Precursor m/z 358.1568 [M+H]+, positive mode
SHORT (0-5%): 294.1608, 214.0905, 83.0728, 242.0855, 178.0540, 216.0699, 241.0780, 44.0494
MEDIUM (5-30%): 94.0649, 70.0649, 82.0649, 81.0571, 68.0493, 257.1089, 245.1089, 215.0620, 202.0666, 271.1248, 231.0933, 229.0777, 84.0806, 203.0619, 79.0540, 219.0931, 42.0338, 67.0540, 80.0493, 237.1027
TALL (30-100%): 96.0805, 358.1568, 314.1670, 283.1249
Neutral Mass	357.1489
Formula	C19H20FN3O3
Fragments	314.1670 C18H21FN3O+, 283.1249 C17H16FN2O+, 96.0805 C6H10N+, 94.0649 C6H8N+, 70.0649 C4H8N+
Neutral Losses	CO2 (carbon dioxide) to 314.1670
Class	Quinolines and derivatives / Quinoline carboxylic acids
Groups	carboxylic acid; tertiary amine; aniline nitrogen; benzene ring; pyridine; piperazine; pyrrolidine
Smiles	CN1CC2CC1CN2c1cc2c(cc1F)c(=O)c(C(=O)O)cn2C1CC1
Name	Danofloxacin
Instrument	Orbitrap ID-X
Collision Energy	merged NCE 20/45/60
